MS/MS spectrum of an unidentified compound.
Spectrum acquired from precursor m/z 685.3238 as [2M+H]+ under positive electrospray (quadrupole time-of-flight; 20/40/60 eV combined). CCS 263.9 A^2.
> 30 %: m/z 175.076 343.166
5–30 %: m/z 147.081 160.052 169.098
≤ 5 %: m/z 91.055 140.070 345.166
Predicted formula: C19H22N2O4. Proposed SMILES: COCc1cc(C2CN(C(=O)C3CC3c3ccccc3OC)C2)no1.
